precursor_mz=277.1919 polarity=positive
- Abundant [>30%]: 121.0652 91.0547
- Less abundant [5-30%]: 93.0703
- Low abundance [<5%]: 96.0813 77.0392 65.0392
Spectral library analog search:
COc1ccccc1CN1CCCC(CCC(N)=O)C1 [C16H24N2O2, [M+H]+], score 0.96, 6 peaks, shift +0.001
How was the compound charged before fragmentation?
[M+H]+
Formulas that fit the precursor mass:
C13H25FN2O3 (-1.1 ppm), C14H29O3P (-2.9 ppm), C16H24N2O2 (+3.1 ppm), C11H25ClN6 (+6.2 ppm), C9H21FN8O (+8.6 ppm); 8 CHNOPSFCl formulas within 10 ppm
Top-ranked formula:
C16H24N2O2
Signature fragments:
91.0547 = benzyl/tropylium
How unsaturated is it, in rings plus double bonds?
6
Tentative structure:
COc1ccccc1CN1CCCC(CC(N)=O)CC1
Instrument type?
Bruker timsTOF Pro 2
Which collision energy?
40 eV
Collision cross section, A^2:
163.4
